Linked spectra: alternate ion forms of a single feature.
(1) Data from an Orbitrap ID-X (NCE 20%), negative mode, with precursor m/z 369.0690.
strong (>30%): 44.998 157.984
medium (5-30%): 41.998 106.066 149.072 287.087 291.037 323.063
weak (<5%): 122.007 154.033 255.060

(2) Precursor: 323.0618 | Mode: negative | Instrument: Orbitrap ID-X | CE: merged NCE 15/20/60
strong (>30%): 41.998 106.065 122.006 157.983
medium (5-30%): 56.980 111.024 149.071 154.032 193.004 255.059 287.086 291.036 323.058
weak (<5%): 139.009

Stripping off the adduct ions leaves 324.0708 from 369.0690 as [M+HCOO]-, 324.0691 from 323.0618 as [M-H]-.
Write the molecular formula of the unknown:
C15H17ClN2O2S
Interpreted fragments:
from the [M-H]- precursor, 255.059 C14H11N2OS-, 157.983 C6H5ClNS-, 122.006 C6H4NS-, 106.065 C7H8N-, 41.998 CNO-
Structural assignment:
COC(CNC(=O)Nc1ccccc1C)c1ccc(Cl)s1
